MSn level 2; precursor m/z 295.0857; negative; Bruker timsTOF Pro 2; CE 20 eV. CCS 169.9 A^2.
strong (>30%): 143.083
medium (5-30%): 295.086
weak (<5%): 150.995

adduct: [M-H]-
formula: C14H17ClN2O3
smiles: O=C(O)CN1CCN(C(=O)Cc2ccccc2Cl)CC1
